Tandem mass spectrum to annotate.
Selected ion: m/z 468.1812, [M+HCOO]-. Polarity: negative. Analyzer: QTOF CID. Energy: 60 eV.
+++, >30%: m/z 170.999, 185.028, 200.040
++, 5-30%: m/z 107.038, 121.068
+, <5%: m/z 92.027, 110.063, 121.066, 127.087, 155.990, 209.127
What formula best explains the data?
C20H29N3O5S
Compound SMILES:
CCOc1ccc(S(=O)(=O)N2CCC(C(=O)NC3C(=O)NCCC3C)CC2)cc1
